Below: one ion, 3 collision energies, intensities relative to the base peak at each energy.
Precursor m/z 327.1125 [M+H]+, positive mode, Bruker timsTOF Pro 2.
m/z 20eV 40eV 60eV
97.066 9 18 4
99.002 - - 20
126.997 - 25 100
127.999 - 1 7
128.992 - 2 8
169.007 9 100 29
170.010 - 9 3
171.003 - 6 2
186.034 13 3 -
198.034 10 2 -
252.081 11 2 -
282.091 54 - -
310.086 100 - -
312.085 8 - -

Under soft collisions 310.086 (C13H16N3O4S+) leads; under hard collisions 126.997 (C4H3N2OS+) leads.
fragments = 310.086 C13H16N3O4S+, 282.091 C12H16N3O3S+, 252.081 C11H14N3O2S+, 198.034 C7H8N3O2S+, 186.034 C6H8N3O2S+, 169.007 C6H5N2O2S+, 126.997 C4H3N2OS+, 99.002 C3H3N2S+
formula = C13H18N4O4S
smiles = CC(=O)Nc1nc(C(=O)NCC2(C(N)=O)CCOCC2)cs1
